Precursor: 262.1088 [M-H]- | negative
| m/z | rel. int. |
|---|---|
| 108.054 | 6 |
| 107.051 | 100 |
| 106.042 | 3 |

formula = C14H17NO4
precursor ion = C14H16NO4-
fragments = 107.051 C7H7O-, 106.042 C7H6O-
groups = carboxylic acid, amide, benzene ring
smiles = Cc1ccccc1OCCNC(=O)C1CC1C(=O)O
instrument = Bruker timsTOF Pro 2
collision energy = 40 eV
ccs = 168.9
